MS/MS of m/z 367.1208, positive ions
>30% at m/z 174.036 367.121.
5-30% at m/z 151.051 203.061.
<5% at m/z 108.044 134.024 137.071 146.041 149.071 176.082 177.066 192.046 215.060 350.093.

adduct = [M+H]+
candidate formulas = C13H23ClN4O4S (+1.8 ppm), C19H15FN4O3 (+1.9 ppm), C11H20ClFN8OS (-4.9 ppm); 123 CHNOPSFCl formulas within 10 ppm
formula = C19H15FN4O3
smiles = NC(=O)c1ncoc1C1C2CC1N(C(=O)c1cnc3ccc(F)cc3c1)C2
name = 5-[2-(6-fluoroquinoline-3-carbonyl)-2-azabicyclo[2.1.1]hexan-5-yl]-1,3-oxazole-4-carboxamide
instrument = Bruker timsTOF Pro 2
collision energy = 20 eV
ccs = 181.4
